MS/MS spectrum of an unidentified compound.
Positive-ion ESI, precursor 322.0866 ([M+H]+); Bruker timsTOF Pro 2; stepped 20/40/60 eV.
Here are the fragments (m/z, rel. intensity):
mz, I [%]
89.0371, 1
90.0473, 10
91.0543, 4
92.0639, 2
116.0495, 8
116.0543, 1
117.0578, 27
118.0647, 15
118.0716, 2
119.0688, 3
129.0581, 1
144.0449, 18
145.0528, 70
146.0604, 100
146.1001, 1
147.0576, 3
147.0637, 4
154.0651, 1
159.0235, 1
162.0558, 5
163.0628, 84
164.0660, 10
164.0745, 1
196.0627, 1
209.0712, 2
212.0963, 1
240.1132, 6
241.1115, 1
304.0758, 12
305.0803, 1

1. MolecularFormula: C14H15N3O4S
2. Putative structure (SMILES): Cc1c(S(=O)(=O)N2CCc3cccc(C(=O)O)c32)cnn1C
